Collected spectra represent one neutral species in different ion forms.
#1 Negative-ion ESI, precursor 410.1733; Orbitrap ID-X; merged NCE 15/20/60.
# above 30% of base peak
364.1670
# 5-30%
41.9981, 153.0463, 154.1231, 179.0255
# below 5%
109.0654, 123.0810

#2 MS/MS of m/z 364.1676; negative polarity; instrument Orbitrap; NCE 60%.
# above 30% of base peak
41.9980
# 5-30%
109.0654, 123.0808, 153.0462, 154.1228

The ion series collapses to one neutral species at 365.1751 from 410.1733 as [M+HCOO]-, 365.1749 from 364.1676 as [M-H]-.
{"formula": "C18H24FN3O4", "fragments": "from the [M+HCOO]- precursor, 364.1670 C18H23FN3O4-, 154.1231 C9H16NO-, 123.0810 C8H11O-, 109.0654 C7H9O-, 41.9981 CNO-", "smiles": "C(=O)(Nc1ccc(F)c(C(N)=O)c1)N1CCOCC1C1CCCCC1O"}
